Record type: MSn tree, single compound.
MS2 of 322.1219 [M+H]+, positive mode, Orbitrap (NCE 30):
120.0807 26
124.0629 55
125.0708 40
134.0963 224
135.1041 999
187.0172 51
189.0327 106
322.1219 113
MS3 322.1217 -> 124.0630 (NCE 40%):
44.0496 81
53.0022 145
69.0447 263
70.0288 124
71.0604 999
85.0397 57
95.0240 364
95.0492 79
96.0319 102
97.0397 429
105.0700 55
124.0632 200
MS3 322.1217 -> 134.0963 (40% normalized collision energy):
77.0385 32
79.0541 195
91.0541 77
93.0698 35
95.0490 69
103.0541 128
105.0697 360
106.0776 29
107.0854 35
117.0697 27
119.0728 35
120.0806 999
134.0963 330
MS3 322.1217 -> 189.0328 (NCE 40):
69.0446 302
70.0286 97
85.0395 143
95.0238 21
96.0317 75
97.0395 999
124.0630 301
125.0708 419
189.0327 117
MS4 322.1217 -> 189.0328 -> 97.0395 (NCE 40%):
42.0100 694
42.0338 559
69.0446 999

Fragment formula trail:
C15H20N3O3S+ -(C9H12NO2S)-> C6H8N2O+
C15H20N3O3S+ -(C6H8N2O3S)-> C9H12N+
C15H20N3O3S+ -(C9H11N)-> C6H9N2O3S+ -(C2H4O2S)-> C4H5N2O+
FORMULA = C15H19N3O3S
SMILES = Cc1cccc(N(C)S(=O)(=O)c2cnn3c2OCCC3)c1C
